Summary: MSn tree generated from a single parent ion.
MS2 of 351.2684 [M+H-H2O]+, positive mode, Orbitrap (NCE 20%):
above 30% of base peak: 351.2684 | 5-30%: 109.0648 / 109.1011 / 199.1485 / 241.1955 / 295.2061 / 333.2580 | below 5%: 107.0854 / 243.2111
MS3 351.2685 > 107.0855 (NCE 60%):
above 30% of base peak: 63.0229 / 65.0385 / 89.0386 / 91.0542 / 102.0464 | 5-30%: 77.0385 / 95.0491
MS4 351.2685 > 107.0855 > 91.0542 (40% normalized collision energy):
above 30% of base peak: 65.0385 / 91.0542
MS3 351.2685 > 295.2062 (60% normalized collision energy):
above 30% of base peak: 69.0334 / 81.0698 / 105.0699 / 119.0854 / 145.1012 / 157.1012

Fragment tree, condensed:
C25H35O+ -(C17H24O)-> C8H11+ -(CH4)-> C7H7+
C25H35O+ -(C4H8)-> C21H27O+
FORMULA: C25H36O2
CLASS: Lipids and lipid-like molecules > Prenol lipids > Sesterterpenoids
SMILES: CC(C)=CC=CC(C)C1CCC2(C)CC3C(C)=CC(=O)C3C(CO)=CCC12
NAME: (6a)-21,21-O-dihydroophiobolin G
